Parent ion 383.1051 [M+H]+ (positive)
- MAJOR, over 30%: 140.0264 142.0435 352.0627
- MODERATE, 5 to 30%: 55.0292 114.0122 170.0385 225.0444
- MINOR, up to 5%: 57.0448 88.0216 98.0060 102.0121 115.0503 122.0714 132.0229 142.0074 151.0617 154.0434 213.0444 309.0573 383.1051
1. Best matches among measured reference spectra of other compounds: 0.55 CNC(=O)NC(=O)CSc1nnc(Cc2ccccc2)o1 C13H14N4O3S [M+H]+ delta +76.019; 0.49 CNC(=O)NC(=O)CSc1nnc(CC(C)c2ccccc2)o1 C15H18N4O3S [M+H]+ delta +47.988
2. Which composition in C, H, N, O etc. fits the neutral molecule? C15H19ClN6O2S
3. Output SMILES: CCn1c(CNc2cccc(Cl)c2)nnc1SCC(=O)NC(=O)NC
4. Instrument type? Orbitrap ID-X
5. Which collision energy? merged NCE 15/20/60
